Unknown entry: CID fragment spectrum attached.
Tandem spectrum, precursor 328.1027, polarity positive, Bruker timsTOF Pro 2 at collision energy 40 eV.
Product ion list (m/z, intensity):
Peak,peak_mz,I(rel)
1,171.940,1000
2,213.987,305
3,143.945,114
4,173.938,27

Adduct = [M+H]+
Formula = C14H22BrN3O
Smiles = CC1CN(C(=O)c2cc(Br)cn2C(C)C)CC(C)N1
